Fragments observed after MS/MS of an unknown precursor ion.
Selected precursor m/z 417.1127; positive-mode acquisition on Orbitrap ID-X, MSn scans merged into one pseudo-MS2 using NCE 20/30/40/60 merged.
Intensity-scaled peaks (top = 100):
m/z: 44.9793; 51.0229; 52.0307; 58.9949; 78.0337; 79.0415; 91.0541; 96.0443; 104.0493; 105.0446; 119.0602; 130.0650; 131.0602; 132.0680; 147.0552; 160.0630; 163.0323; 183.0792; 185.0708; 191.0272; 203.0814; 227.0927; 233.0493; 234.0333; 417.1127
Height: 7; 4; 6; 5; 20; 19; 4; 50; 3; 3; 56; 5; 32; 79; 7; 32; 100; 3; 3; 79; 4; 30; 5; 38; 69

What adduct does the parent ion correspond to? [M+H]+. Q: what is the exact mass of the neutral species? 416.1055. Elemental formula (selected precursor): C21H17N6O2S+. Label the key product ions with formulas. 227.0927 C12H11N4O+, 191.0272 C9H7N2OS+, 163.0323 C8H7N2S+, 160.0630 C9H8N2O+, 147.0552 C8H7N2O+, 132.0680 C8H8N2+, 131.0602 C8H7N2+, 119.0602 C7H7N2+. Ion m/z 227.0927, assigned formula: C12H11N4O+. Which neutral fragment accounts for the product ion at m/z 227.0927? C9H6N2OS. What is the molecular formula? C21H16N6O2S. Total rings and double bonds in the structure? 17. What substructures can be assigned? thioether; benzene ring; pyridine; pyrazole; pyrimidine. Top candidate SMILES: Cc1ccc(-c2cc3c(=O)[nH]nc(SCc4cc(=O)n5ccccc5n4)n3n2)cc1.
